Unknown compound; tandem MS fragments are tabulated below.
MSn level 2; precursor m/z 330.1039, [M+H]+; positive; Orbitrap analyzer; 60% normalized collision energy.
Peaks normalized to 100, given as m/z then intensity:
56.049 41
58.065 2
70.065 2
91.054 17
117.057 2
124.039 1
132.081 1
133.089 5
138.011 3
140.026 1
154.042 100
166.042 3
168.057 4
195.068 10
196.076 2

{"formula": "C14H20ClN3O2S", "smiles": "O=S(=O)(N1CCCC1)N1CCN(c2ccc(Cl)cc2)CC1"}
